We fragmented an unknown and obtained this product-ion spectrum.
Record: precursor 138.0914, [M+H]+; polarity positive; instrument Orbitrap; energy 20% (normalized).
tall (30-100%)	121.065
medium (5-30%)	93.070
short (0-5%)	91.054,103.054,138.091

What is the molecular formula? C8H11NO. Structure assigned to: m-Tyramine. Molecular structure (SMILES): NCCc1cccc(O)c1.
